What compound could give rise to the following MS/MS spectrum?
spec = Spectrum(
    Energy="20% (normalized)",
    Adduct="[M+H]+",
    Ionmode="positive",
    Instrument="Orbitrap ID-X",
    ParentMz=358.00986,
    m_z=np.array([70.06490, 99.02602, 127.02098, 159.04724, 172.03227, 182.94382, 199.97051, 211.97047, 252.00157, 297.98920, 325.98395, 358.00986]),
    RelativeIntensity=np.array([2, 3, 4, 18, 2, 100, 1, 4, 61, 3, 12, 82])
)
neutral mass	357.0034
precursor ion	C14H17BrNO3S+
fragments	325.98395 C13H13BrNO2S+, 252.00157 C11H11BrNO+, 182.94382 C7H4BrO+, 159.04724 C7H11O2S+, 127.02098 C6H7OS+
neutral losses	CH4O (methanol) to 325.98395
formula	C14H16BrNO3S
rdbe	7
groups	ester; amide; methoxy; thioether; benzene ring; pyrrolidine; aryl bromide
smiles	C1CN(C(=O)c2cccc(Br)c2)CC1SCC(=O)OC
